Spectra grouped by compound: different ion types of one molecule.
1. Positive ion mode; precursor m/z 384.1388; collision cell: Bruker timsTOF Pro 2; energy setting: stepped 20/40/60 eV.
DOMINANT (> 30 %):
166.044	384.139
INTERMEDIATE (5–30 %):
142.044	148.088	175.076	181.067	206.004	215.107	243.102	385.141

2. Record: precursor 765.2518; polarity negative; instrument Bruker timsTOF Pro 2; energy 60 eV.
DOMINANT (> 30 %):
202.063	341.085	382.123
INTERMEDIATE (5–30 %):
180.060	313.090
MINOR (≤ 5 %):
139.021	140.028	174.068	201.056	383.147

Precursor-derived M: 383.1315 from 384.1388 as [M+H]+, 383.1295 from 765.2518 as [2M-H]-.
Q: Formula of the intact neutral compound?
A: C20H21N3O3S
Q: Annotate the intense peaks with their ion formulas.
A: from the [M+H]+ precursor, 175.076 C11H11O2+, 166.044 C7H8N3S+, 148.088 C8H10N3+, 142.044 C5H8N3S+
Q: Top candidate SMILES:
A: C=CCn1c(SCc2cc(=O)oc3cc(O)c(CC)cc23)nnc1C1CC1
